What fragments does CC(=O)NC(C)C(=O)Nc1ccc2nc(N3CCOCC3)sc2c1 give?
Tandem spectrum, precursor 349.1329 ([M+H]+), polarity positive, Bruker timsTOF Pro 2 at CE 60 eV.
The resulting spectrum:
5-30% at m/z 216.060 [C11H10N3S+].
30-100% at m/z 218.075 [C11H12N3S+],192.059 [C9H10N3S+],150.026 [C7H6N2S+],190.044 [C9H8N3S+],164.033,262.101 [C13H16N3OS+],175.034 [C9H7N2S+],191.051,149.027,236.086 [C11H14N3OS+],234.070 [C11H12N3OS+],151.033 [C7H7N2S+],177.036,165.049 [C8H9N2S+],177.049 [C9H9N2S+],204.060 [C10H10N3S+],191.063,176.042 [C9H8N2S+],178.044 [C8H8N3S+].
Collision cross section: 189.2
